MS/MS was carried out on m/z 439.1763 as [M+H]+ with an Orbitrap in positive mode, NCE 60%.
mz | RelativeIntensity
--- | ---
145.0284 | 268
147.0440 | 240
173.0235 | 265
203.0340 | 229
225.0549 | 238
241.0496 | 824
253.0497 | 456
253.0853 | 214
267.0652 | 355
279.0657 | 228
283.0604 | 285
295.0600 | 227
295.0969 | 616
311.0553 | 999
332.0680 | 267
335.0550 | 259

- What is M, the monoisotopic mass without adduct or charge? 438.1679
- Formula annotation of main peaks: 311.0553 C17H11O6+; 295.0969 C18H15O4+; 241.0496 C14H9O4+
- Can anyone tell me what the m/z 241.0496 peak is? C14H9O4+
- Product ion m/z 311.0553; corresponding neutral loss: C8H16O
- Provide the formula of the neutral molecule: C25H26O7
- What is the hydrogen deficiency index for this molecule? 13
- What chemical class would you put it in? Flavonoids / Flavones
- Structure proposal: c1(O)ccc(-c2oc3c(CC(O)C(=C)C)c(O)cc(O)c3c(=O)c2CC=C(C)C)c(O)c1
